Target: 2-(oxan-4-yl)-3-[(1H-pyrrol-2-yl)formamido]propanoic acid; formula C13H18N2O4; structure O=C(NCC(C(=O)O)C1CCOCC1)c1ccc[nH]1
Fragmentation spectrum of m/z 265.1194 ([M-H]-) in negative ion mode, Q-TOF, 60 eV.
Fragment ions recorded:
Peak: 66.0352 / 31 <C4H4N->; Peak: 91.0305 / 100 <C5H3N2->; Peak: 109.0421 / 67 <C5H5N2O->; Peak: 121.0418 / 3 <C6H5N2O->; Peak: 143.0716 / 8 <C7H11O3->; Peak: 172.0978 / 3 <C8H14NO3->
Collision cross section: 160.2
